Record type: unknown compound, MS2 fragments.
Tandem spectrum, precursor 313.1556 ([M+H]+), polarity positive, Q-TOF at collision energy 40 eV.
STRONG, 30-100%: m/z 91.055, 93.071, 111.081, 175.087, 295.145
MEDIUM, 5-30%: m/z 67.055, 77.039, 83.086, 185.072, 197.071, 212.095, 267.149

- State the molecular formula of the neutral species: C18H20N2O3
- Groups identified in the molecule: amide; methoxy; benzene ring; pyridine
- Connectivity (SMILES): C1CC2CC(C)(C(=O)Nc3ccc(OC)c4cccnc34)C1O2
